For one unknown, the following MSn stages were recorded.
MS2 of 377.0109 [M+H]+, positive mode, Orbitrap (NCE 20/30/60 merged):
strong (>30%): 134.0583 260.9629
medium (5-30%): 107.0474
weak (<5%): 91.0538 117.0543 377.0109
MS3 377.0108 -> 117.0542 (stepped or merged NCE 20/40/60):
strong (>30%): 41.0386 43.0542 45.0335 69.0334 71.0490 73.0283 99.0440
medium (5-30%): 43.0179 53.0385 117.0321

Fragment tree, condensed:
C11H14IN4O3+ -(C6H5IN4)-> C5H9O3+
FORMULA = C11H13IN4O3
SMILES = Nc1ncnc2c1c(I)cn2C1CC(O)C(CO)O1
